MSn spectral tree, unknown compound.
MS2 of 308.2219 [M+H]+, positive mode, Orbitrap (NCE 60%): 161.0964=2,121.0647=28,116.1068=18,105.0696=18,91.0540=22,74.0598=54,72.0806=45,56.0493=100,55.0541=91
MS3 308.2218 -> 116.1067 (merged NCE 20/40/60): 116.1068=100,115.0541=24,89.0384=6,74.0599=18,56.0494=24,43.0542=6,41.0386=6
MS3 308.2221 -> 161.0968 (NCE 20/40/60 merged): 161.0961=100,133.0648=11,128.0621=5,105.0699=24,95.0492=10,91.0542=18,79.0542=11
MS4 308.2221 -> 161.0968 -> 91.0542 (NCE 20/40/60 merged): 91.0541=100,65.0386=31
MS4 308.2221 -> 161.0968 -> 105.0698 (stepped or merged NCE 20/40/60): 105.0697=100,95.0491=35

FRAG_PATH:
C18H30NO3+ -(C12H16O2)-> C6H14NO+
C18H30NO3+ -(C7H17NO2)-> C11H13O+ -(C4H6O)-> C7H7+
C18H30NO3+ -(C7H17NO2)-> C11H13O+ -(C3H4O)-> C8H9+
From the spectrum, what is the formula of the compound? C18H29NO3. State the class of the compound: Phenols / Tyrosols and derivatives. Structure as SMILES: CC(C)NCC(O)COc1ccc(CCOCC2CC2)cc1. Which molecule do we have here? Levobetaxolol.
